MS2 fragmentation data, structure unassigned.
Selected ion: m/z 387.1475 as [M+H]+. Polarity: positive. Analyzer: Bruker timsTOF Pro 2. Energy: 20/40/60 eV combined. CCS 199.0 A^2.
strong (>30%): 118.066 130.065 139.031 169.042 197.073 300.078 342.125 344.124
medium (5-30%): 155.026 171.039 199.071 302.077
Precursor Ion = C21H24ClN2O3+
Fragments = 342.125 C20H21ClNO2+; 300.078 C17H15ClNO2+; 197.073 C11H14ClO+; 169.042 C9H10ClO+; 155.026 C8H8ClO+; 139.031 C8H8Cl+; 130.065 C9H8N+; 118.066 C8H8N+
Formula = C21H23ClN2O3
Rdbe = 11
Smiles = Cc1cc(OCC(=O)N2c3ccccc3CC2C(N)=O)c(C(C)C)cc1Cl
Name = (2S)-1-{2-[4-chloro-5-methyl-2-(propan-2-yl)phenoxy]acetyl}-2,3-dihydro-1H-indole-2-carboxamide
